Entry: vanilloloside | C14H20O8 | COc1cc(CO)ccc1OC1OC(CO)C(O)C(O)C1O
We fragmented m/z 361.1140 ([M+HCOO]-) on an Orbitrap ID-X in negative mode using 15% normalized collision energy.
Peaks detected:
strong (>30%): 44.9978
medium (5-30%): 153.0556 361.1135
weak (<5%): 161.0455 315.1079
